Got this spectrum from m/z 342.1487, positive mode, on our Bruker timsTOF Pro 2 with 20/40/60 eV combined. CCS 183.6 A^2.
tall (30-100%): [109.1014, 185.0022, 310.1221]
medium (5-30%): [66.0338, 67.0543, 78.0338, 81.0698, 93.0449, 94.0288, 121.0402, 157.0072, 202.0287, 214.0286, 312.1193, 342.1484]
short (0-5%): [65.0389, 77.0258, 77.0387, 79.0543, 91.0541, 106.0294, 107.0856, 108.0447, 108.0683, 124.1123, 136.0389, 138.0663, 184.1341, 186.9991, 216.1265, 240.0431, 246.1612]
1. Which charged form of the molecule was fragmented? [M+H]+
2. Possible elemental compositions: C15H23N3O4S (+1.5 ppm), C20H20FNO3 (-3.8 ppm), C17H21F2NO4 (-7.2 ppm); 53 CHNOPSFCl formulas within 10 ppm
3. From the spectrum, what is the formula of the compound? C15H23N3O4S
4. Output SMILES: CCCC1(COC)CCCN1C(=O)c1ccnc(S(N)(=O)=O)c1
